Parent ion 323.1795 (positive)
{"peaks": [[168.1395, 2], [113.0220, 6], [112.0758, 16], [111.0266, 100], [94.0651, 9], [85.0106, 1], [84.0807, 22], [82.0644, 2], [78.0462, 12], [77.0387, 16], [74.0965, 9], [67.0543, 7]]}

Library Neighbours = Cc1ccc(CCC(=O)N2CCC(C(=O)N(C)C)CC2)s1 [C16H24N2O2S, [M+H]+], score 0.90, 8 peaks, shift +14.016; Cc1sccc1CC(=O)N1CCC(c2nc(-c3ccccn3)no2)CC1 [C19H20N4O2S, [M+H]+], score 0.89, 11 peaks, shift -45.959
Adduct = [M+H]+
Formula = C17H26N2O2S
Fragments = 111.0266 C6H7S+; 84.0807 C5H10N+; 77.0387 C6H5+
Diagnostic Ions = 84.0807 = tetrahydropyridinium (piperidine type)
Rdbe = 6
Smiles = Cc1ccc(CC(=O)N2CCC(C(=O)N(CC)CC)CC2)s1
Name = N,N-diethyl-1-[2-(5-methylthiophen-2-yl)acetyl]piperidine-4-carboxamide
Instrument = Bruker timsTOF Pro 2
Collision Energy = 60 eV
Ccs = 177.8
